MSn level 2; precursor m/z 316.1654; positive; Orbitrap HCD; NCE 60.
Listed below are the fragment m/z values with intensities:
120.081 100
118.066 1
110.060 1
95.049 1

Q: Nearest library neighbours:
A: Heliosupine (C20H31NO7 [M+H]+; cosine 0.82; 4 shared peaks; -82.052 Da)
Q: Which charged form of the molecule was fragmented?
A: [M+H]+
Q: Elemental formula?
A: C17H21N3O3
Q: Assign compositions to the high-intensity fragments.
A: 120.081 C8H10N+
Q: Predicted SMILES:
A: Cc1cnccc1CCNC(=O)N1CCOC(c2ccco2)C1
Q: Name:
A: 2-(furan-2-yl)-N-[2-(3-methylpyridin-4-yl)ethyl]morpholine-4-carboxamide
